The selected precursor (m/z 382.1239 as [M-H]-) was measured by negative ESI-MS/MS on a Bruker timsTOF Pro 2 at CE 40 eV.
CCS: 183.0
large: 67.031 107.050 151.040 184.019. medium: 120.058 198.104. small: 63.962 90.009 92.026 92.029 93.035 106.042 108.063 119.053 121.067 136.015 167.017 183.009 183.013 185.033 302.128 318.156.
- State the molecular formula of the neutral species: C20H21N3O3S
- Tentative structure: COc1cccc(CS(=O)(=O)N2CC(n3ccnc3)Cc3ccccc32)c1
